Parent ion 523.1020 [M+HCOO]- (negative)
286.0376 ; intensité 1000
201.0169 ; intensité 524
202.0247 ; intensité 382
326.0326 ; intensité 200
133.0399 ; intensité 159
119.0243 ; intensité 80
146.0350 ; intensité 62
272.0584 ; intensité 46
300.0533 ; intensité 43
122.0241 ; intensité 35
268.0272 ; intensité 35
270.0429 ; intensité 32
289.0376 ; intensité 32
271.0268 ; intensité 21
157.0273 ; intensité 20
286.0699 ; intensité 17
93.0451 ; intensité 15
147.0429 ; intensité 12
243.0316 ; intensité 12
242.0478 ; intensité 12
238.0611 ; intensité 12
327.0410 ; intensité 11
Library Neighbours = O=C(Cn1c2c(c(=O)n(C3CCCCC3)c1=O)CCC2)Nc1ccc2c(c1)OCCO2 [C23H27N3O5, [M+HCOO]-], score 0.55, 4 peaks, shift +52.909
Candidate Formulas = C24H19ClN4O5 (-1.3 ppm), C14H23Cl2F3N8OS (-1.4 ppm), C16H26Cl2F6N2OS (-1.9 ppm); 224 CHNOPSFCl formulas within 5 ppm
Formula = C24H19ClN4O5
Fragments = 326.0326 C16H9ClN3O3-; 300.0533 C15H11ClN3O2-; 289.0376 C15H5N4O3-; 286.0376 C14H9ClN3O2-; 272.0584 C14H11ClN3O-; 270.0429 C14H9ClN3O-; 268.0272 C14H7ClN3O-; 122.0241 C6H4NO2-
Smiles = O=C(Cn1c(=O)n(Cc2ccc(Cl)cc2)c(=O)c2ncccc21)Nc1ccc2c(c1)OCCO2
Instrument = Orbitrap ID-X
Collision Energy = NCE 60%
